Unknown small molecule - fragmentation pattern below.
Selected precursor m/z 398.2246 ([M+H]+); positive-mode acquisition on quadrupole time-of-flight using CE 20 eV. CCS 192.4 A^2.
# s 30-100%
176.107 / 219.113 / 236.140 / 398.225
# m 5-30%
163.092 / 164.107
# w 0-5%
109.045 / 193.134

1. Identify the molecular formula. C23H28FN3O2
2. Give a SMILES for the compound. O=C(NCc1ccccc1N1CCOCC1)NC1(c2ccc(F)cc2)CCCC1
